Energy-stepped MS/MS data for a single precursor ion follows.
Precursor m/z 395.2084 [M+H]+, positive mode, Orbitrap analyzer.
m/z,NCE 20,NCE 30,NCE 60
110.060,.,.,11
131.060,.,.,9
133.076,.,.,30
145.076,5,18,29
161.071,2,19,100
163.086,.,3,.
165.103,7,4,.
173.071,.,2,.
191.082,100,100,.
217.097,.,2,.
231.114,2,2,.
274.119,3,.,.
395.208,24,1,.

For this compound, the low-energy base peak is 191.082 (C10H11N2O2+) and the high-energy base peak is 161.071 (C9H9N2O+).
{"fragments": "191.082 C10H11N2O2+; 161.071 C9H9N2O+; 145.076 C9H9N2+; 133.076 C8H9N2+; 110.060 C6H8NO+", "formula": "C22H26N4O3", "smiles": "Cc1ccc(N2CCCC(NC(=O)c3cccnc3N3CCOCC3)C2=O)cc1"}
